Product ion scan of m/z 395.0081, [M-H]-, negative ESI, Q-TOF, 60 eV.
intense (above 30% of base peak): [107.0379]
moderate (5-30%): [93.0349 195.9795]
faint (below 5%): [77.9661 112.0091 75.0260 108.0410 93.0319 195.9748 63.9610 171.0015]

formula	C14H12ClF3N2O4S
smiles	NS(=O)(=O)c1ccc(OCCn2cc(C(F)(F)F)cc(Cl)c2=O)cc1
name	4-{2-[3-chloro-2-oxo-5-(trifluoromethyl)-1,2-dihydropyridin-1-yl]ethoxy}benzene-1-sulfonamide
